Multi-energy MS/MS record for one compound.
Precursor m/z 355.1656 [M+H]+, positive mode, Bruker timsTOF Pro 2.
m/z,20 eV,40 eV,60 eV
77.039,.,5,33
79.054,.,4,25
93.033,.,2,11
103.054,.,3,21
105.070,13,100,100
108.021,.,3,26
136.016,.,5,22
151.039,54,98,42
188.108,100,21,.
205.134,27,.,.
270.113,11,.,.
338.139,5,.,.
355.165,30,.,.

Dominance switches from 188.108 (C12H14NO+) to 105.070 (C8H9+) across the collision energy range.
Key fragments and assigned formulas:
270.113 C16H16NO3+, 205.134 C12H17N2O+, 188.108 C12H14NO+, 151.039 C8H7O3+, 136.016 C7H4O3+, 108.021 C6H4O2+, 105.070 C8H9+, 103.054 C8H7+
Chemical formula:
C20H22N2O4
Report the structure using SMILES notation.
COc1cccc(C(=O)NCc2cccc(CN3CCCC3=O)c2)c1O
Library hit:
2-hydroxy-3-methoxy-N-({3-[(2-oxopyrrolidin-1-yl)methyl]phenyl}methyl)benzamide
